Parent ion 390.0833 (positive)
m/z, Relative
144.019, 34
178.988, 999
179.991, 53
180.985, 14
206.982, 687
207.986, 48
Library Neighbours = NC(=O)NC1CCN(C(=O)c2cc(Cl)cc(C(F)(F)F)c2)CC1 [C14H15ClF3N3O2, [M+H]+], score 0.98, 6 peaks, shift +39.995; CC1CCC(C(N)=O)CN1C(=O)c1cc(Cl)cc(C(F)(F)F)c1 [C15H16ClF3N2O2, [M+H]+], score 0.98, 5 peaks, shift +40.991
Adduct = [M+H]+
Candidate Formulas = C16H15ClF3N3O3 (+1.6 ppm), C10H19F4NO8S (-1.9 ppm), C16H14F3NO7 (+9.7 ppm); 173 CHNOPSFCl formulas within 10 ppm
Formula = C16H15ClF3N3O3
Fragments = 206.982 C8H3ClF3O+; 178.988 C7H3ClF3+
Groups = amide; methoxy; benzene ring; pyrrolidine; trifluoromethyl; aryl chloride
Smiles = COC1CC(c2nc(C)no2)N(C(=O)c2ccc(Cl)cc2C(F)(F)F)C1
Instrument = Bruker timsTOF Pro 2
Collision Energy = 60 eV
Ccs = 178.3
